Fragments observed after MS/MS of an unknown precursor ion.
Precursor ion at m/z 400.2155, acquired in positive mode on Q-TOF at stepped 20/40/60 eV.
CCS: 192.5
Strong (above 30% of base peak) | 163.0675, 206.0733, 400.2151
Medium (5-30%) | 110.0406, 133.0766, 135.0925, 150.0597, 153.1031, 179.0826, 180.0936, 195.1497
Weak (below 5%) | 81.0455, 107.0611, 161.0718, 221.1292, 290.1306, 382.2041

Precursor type [M+H]+; M(neutral) = 400.2155 - 1.0073 = 399.2082 Da.
Formula: C21H26FN5O2, +2.9 ppm, RDBE 11 (one of 60 candidates at 10 ppm).
Taking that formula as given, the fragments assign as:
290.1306 C15H17FN3O2+, loss of C6H10N2
206.0733 C10H9FN3O+, loss of C11H18N2O
195.1497 C11H19N2O+, loss of C10H8FN3O
180.0936 C9H11FN3+, loss of C12H16N2O2
179.0826 C9H11N2O2+, loss of C12H16FN3
163.0675 C9H8FN2+, loss of C12H19N3O2
150.0597 C8H7FN2+, loss of C13H20N3O2
Assign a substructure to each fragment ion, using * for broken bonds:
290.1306 *C1OCCCC1C(=O)NCCc1nc2cc(F)ccc2[nH]1
206.0733 *C(=O)NCCc1nc2cc(F)ccc2[nH]1
195.1497 *C1CCCOC1c1ccnn1C(C)C
180.0936 *NCCc1nc2cc(F)ccc2[nH]1
Correct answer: c12ccc(F)cc1nc(CCNC(=O)C1CCCOC1c1ccnn1C(C)C)[nH]2 with formula C21H26FN5O2
